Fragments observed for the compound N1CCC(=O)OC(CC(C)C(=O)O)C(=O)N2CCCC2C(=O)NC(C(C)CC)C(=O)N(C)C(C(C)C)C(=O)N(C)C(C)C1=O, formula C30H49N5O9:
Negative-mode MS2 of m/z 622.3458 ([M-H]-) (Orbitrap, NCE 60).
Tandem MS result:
30-100%: 88.0401,101.0717,173.0927 | 5-30%: 71.0135 [C3H3O2-],73.0292 [C3H5O2-],83.0499,96.0452,114.0558,127.0510,136.1130,142.0505,143.1187,165.1028,193.0978,209.1289,240.1706
